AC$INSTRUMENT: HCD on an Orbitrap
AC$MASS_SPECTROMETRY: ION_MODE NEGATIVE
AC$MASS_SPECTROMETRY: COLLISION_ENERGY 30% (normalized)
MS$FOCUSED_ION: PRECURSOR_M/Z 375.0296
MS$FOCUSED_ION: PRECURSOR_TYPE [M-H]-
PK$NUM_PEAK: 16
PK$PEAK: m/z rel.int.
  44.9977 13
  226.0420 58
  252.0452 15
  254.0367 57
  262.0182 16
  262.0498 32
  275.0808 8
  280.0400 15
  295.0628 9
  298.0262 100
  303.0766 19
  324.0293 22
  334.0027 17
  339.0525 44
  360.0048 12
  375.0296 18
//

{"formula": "C18H14Cl2N2O3", "rdbe": "12", "smiles": "Cc1noc(C)c1-c1cc(Cl)c(Nc2ccccc2C(=O)O)c(Cl)c1", "name": "FB23"}
